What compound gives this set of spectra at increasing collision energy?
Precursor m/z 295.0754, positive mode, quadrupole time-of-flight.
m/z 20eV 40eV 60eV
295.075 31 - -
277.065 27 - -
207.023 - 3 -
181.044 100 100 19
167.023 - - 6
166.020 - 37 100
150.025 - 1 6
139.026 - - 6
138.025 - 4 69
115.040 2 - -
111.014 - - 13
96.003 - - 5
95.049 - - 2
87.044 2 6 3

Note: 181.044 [C8H9N2OS+] is the top peak at low CE, replaced by 166.020 [C7H6N2OS+] once the energy is high.
{"adduct": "[M+H]+", "fragments": "277.065 C13H13N2O3S+; 181.044 C8H9N2OS+; 166.020 C7H6N2OS+; 138.025 C6H6N2S+", "formula": "C13H14N2O4S", "smiles": "c12ccc(OC)cc1sc(NC(=O)CCCC(=O)O)n2"}
